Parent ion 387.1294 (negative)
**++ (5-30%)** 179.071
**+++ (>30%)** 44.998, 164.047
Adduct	[M+HCOO]-
Neutral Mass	342.1315
Candidate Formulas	C16H22O8 (-0.8 ppm), C13H22F3N2O3P (-2.4 ppm), C17H18N4O4 (-4.7 ppm); 37 CHNOPSFCl formulas within 5 ppm
Formula	C16H22O8
Fragments	179.071 C10H11O3-; 164.047 C9H8O3-; 44.998 CHO2-
Class	Organooxygen compounds
Smiles	CCC(=O)c1ccc(OC2OC(CO)C(O)C(O)C2O)c(OC)c1
Name	Praeroside
Instrument	Orbitrap ID-X
Collision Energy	NCE 60%
